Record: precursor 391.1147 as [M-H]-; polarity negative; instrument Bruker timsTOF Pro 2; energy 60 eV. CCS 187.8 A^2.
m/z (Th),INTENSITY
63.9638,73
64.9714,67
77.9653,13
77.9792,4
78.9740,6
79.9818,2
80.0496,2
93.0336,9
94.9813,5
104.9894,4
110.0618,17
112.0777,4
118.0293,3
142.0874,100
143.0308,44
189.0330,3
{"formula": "C16H22F2N2O5S", "smiles": "COC(=O)C1CCN(S(=O)(=O)NC(C)c2ccc(OC(F)F)cc2)CC1"}
